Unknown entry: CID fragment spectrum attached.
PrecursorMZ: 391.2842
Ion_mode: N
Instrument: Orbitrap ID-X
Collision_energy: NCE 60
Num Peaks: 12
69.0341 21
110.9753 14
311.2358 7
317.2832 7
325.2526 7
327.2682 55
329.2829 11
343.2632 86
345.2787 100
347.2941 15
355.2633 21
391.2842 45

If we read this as [M-H]-, the neutral should be 391.2842 + 1.0073 = 392.2915 Da.
Tolerance 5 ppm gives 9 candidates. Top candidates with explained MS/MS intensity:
C19H41ClN4O2 -0.8 ppm, 64%
C24H40O4 -3.0 ppm, 86%
C17H40N6O2S -4.8 ppm, 73%
The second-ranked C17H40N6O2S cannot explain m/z 327.2682, whereas C24H40O4 assigns it as C23H35O-.
Top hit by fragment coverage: C24H40O4 [-3.0 ppm, RDBE 5]
Diagnostic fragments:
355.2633 C24H35O2-, loss of two waters (H4O2)
347.2941 C23H39O2-, loss of carbon dioxide (CO2)
345.2787 C23H37O2-, loss of formic acid (or H2O + CO) (CH2O2)
343.2632 C23H35O2-, loss of CH4O2
329.2829 C23H37O-, loss of CH2O3
327.2682 C23H35O-, loss of CH4O3
317.2832 C22H37O-, loss of C2H2O3
311.2358 C22H31O-, loss of C2H8O3
69.0341 C4H5O-, loss of C20H34O3
Portions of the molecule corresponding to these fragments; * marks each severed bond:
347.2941 *CCC(C)C1CCC2C3CCC4CC(O)CCC4(C)C3CC(O)C12C
345.2787 *CCC(C)C1CCC2C3CCC4CC(O)CCC4(C)C3CC(O)C12C
69.0341 *CCC(O)C*
Identified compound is Deoxycholic acid; C24H40O4; CC(CCC(=O)O)C1CCC2C3CCC4CC(O)CCC4(C)C3CC(O)C12C
